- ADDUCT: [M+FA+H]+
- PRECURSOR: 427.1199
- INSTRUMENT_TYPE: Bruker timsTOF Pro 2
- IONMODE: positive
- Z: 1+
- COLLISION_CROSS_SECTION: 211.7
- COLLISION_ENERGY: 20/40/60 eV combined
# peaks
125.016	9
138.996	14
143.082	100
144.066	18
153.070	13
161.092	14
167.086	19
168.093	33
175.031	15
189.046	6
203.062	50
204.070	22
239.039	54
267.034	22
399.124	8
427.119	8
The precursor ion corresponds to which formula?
C20H25Cl2N2O4+
Can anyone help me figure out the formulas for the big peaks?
267.034 C14H13Cl2O+, 239.039 C13H13Cl2+, 203.062 C13H12Cl+, 168.093 C13H12+, 143.082 C6H11N2O2+
Composition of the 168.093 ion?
C13H12+
MolecularFormula:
C19H22Cl2N2O2
Functional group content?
amide, lactam, benzene ring, aryl chloride
Connectivity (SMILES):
C1CN(C(=O)C2C(C=C(Cl)c3ccc(Cl)cc3)C2(C)C)CCNC1=O
